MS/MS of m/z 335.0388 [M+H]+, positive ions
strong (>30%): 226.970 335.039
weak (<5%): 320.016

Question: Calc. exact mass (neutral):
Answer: 334.0317
Question: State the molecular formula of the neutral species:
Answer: C15H15BrN2O2
Question: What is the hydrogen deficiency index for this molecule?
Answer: 9
Question: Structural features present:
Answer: amide, methoxy, benzene ring, pyridine, aryl bromide
Question: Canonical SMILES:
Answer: c1ccc(CNC(=O)c2cc(Br)cc(C)c2OC)cn1
Question: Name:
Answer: 5-bromo-2-methoxy-3-methyl-N-(3-pyridinylmethyl)benzamide
Question: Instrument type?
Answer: Orbitrap ID-X
Question: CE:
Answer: NCE 20%
